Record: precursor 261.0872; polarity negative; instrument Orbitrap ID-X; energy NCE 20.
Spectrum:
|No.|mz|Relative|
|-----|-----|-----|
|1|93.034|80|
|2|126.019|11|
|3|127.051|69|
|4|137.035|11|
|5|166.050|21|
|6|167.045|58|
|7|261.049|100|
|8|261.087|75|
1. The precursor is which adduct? [M-H]-
2. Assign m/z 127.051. C5H7N2O2-
3. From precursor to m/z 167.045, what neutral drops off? C6H6O
4. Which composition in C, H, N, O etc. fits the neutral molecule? C13H14N2O4
5. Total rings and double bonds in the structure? 8
6. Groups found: amide; imide; benzene ring
7. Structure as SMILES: O=C1CCC(NC(=O)COc2ccccc2)C(=O)N1
